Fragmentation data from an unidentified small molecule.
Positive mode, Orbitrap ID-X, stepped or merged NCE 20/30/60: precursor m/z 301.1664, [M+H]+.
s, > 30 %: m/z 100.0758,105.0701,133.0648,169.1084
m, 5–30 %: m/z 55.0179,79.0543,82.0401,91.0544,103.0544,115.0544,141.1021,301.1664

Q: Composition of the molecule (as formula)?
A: C16H20N4O2
Q: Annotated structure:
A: OC1c2ccccc2CC1n1cc(CN2CCOCC2)nn1
